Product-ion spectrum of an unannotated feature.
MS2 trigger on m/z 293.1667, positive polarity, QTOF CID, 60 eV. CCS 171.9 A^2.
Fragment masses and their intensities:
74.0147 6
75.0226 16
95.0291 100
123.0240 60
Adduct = [M+H]+
Formula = C16H21FN2O2
Name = 1-[4-(4-fluorobenzoyl)piperazin-1-yl]-2-methylbutan-1-one
Smiles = O=C(C(C)CC)N1CCN(C(=O)c2ccc(F)cc2)CC1
